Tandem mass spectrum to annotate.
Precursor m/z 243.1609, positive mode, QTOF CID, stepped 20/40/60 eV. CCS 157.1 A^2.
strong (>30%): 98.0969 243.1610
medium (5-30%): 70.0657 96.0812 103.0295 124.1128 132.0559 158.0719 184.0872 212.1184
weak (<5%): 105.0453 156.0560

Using [M+H]+, the arithmetic 243.1609 - 1.0073 gives 242.1536 Da for M.
Mass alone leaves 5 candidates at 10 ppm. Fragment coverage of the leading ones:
C14H18N4 +2.0 ppm, 100%
C11H19FN4O -2.7 ppm, 49%
C13H23ClN2 -5.6 ppm, 49%
Chosen: C14H18N4. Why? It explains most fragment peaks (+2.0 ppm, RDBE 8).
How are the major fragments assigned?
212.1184 C13H14N3+, loss of methylamine (CH5N)
132.0559 C7H6N3+, loss of C7H13N
124.1128 C8H14N+, loss of C6H5N3
103.0295 C6H3N2+, loss of C8H16N2
98.0969 C6H12N+, loss of C8H7N3
Explained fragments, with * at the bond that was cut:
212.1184 *C1CCC(*)CN(c2ccc(C#N)cn2)CC1
124.1128 *CCC1CCC(C*)N1C
103.0295 *c1ccc(C#N)cn1
Identity: 6-{9-methyl-3,9-diazabicyclo[4.2.1]nonan-3-yl}pyridine-3-carbonitrile, C14H18N4, structure CN1C2CCC1CN(c1ccc(C#N)cn1)CC2.
Positional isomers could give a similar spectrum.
